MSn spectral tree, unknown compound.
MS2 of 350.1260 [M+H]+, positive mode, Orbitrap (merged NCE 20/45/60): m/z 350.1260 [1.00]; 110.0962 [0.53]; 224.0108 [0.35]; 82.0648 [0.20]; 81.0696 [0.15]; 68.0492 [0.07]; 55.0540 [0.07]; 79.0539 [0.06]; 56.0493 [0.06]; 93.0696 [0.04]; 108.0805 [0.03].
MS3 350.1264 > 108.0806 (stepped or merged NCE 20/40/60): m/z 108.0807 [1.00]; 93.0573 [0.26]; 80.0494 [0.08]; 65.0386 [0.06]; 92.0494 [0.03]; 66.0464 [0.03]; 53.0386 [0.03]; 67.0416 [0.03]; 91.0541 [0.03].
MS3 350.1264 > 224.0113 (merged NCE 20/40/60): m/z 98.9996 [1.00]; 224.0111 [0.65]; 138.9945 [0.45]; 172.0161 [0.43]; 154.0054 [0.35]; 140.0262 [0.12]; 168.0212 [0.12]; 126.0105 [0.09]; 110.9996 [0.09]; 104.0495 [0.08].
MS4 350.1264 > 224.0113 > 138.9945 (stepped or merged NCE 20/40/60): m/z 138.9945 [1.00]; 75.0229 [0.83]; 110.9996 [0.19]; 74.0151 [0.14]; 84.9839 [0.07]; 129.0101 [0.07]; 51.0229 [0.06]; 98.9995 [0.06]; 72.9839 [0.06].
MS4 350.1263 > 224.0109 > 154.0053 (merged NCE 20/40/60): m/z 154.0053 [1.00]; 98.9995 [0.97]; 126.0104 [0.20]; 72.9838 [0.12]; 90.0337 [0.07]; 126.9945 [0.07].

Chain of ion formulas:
C17H21ClN3O3+ -(C10H11ClN2O3)-> C7H10N+
C17H21ClN3O3+ -(C7H14N2)-> C10H7ClNO3+ -(C3H3NO2)-> C7H4ClO+
C17H21ClN3O3+ -(C7H14N2)-> C10H7ClNO3+ -(C3H2O2)-> C7H5ClNO+
1. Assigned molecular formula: C17H20ClN3O3
2. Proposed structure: CN1C(=O)COc2c(C(=O)NC3CN4CCC3CC4)cc(Cl)cc21
3. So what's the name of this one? Azasetron
